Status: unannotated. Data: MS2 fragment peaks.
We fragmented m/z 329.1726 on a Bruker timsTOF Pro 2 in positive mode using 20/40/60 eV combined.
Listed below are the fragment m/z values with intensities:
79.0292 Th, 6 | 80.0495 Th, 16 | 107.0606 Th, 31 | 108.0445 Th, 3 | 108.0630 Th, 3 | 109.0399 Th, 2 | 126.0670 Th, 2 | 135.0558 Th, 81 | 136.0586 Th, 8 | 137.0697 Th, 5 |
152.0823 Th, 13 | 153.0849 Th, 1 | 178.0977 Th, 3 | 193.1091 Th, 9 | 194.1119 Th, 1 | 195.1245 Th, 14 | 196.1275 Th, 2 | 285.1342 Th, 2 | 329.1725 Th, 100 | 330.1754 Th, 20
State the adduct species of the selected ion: [M+H]+. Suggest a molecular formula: C16H20N6O2. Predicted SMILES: CCc1ncncc1C(=O)N1CCN(c2nccc(OC)n2)CC1.
